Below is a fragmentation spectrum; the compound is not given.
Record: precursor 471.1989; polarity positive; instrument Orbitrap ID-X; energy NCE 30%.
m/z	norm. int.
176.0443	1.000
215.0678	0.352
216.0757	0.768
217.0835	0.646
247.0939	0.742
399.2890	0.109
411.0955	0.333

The [M+Na]+ assignment implies a neutral mass of 471.1989 - 22.9892 = 448.2097 Da.
82 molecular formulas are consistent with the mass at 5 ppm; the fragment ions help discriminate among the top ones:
C24H32O8 -0.1 ppm, 89%
C20H28F4N4O3 -0.2 ppm, 89%
C18H25FN10O3 +0.4 ppm, 89%
C22H34F2O5S +0.4 ppm, 89%
Result: C24H32O8 (-0.1 ppm, RDBE 9). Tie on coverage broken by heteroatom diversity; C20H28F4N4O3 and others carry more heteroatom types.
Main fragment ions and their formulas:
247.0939 C12H16NaO4+, loss of C12H16O4
217.0835 C11H14NaO3+, loss of C13H18O5
216.0757 C11H13NaO3+, loss of C13H19O5
215.0678 C11H12NaO3+, loss of C13H20O5
176.0443 C8H9NaO3+, loss of C16H23O5
NPClassifier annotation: Shikimates and Phenylpropanoids / Lignans / Neolignans
Identify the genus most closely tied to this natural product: Asarum
Answer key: Asatone (C24H32O8); SMILES C=CCC1=CC2(OC)C(=O)C(OC)(OC)C1C1C(OC)(OC)C(=O)C(OC)=CC12CC=C
A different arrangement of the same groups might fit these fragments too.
